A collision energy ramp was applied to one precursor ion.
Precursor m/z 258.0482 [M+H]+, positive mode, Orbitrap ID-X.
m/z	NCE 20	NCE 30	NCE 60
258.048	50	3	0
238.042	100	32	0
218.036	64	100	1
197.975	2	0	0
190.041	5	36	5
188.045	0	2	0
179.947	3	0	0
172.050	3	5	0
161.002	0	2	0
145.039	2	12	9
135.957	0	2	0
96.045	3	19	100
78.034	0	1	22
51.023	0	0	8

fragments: 238.042 C10H6F2N3O2+; 218.036 C10H5FN3O2+; 190.041 C9H5FN3O+; 78.034 C5H4N+
formula: C10H6F3N3O2
smiles: c1nn(-c2ccccn2)c(C(F)(F)F)c1C(=O)O
name: 1-(pyridin-2-yl)-5-(trifluoromethyl)-1H-pyrazole-4-carboxylic acid
